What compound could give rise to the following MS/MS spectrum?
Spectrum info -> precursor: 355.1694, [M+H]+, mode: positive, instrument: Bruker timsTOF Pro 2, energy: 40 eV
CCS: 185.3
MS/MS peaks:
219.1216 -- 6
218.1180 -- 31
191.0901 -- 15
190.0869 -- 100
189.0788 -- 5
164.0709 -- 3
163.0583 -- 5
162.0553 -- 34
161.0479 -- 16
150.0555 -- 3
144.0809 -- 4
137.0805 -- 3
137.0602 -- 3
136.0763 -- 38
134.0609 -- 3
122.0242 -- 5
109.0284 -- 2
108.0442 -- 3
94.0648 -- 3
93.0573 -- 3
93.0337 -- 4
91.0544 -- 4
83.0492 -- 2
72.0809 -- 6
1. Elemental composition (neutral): C17H26N2O4S
2. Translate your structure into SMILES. CCOc1ccc(S(=O)(=O)N(CC)CC)cc1NC(=O)C1CCC1
